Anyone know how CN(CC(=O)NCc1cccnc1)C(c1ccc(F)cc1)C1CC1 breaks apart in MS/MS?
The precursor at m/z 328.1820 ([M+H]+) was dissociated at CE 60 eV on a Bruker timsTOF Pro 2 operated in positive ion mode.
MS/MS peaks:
over 30%: 109.0452 [C7H6F+]
5 to 30%: 83.0294; 128.0621; 129.0697 [C10H9+]; 133.0449 [C9H6F+]; 134.0531 [C9H7F+]; 149.0768 [C10H10F+]
up to 5%: 121.0449 [C8H6F+]; 127.0547 [C10H7+]; 146.0535 [C10H7F+]; 147.0605 [C10H8F+]
